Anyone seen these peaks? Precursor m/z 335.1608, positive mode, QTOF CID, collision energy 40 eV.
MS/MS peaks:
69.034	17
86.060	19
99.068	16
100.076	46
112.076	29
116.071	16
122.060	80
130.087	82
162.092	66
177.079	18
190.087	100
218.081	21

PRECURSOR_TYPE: [M+H]+
Proposed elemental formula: C17H22N2O5
Present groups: amide; lactam; alcohol; benzene ring; morpholine
Connectivity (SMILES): O=C(COc1cccc(N2CCCC2=O)c1)N1CCOC(CO)C1
